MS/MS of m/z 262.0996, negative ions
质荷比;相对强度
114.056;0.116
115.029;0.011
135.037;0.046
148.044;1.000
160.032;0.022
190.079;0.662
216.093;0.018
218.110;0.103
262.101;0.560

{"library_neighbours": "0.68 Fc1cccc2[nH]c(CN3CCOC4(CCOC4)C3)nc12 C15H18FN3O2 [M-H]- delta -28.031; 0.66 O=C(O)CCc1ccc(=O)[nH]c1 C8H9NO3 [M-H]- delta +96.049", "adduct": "[M-H]-", "candidate_formulas": "C13H14FN3O2 (-0.5 ppm), C5H16ClF2N7O (-1.6 ppm), C11H19FNO3P (-6.8 ppm), C7H16F3N3O4 (-9.2 ppm); 17 CHNOPSFCl formulas within 10 ppm", "formula": "C13H14FN3O2", "fragments": "190.079 C10H9FN3-; 148.044 C8H5FN2-; 114.056 C5H8NO2-", "smiles": "c12cccc(F)c1nc(CN1CCCC1C(=O)O)[nH]2", "name": "(2R)-1-[(4-fluoro-1H-1,3-benzodiazol-2-yl)methyl]pyrrolidine-2-carboxylic acid", "instrument": "Bruker timsTOF Pro 2", "collision_energy": "20/40/60 eV combined", "ccs": "157.7"}
